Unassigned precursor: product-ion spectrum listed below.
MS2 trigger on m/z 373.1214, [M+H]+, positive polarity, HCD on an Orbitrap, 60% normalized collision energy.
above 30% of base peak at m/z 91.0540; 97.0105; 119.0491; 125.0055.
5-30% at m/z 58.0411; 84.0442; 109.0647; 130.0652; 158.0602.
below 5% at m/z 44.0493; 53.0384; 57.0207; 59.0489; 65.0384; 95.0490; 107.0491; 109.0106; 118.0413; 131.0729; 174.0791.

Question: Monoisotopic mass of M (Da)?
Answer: 372.1144
Question: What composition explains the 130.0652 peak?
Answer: C9H8N+
Question: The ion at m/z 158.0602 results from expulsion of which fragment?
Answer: C9H13NO3S
Question: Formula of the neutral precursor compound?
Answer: C19H20N2O4S
Question: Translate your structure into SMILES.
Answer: COCCNc1oc(-c2ccccc2C)nc1S(=O)(=O)c1ccccc1
